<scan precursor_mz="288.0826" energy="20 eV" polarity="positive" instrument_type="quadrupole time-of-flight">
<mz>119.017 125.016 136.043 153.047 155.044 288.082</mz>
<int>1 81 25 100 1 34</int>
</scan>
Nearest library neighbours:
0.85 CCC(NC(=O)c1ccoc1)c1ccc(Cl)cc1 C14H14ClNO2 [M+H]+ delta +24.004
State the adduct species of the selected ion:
[M+H]+
Formula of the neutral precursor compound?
C13H18ClNO2S
Precursor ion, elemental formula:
C13H19ClNO2S+
Suggested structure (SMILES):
CC(Cc1ccc(Cl)cc1)NC1CCS(=O)(=O)C1
